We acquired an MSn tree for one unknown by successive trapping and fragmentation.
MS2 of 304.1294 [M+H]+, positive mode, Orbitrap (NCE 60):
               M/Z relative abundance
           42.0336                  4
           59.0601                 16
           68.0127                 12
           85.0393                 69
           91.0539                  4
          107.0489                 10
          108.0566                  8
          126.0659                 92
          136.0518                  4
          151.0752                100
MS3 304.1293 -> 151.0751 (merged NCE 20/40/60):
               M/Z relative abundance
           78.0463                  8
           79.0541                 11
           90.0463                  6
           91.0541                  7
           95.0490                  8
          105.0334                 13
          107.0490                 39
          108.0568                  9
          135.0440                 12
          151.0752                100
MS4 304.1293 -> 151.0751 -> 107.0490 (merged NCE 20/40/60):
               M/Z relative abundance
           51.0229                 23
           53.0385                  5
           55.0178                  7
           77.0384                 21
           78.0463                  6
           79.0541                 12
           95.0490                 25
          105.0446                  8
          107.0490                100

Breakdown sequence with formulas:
C15H18N3O4+ -(C6H7N3O2)-> C9H11O2+ -(C2H4O)-> C7H7O+
Formula	C15H17N3O4
Smiles	COc1cc(NC(=O)Cc2ccc(OC)c(OC)c2)ncn1
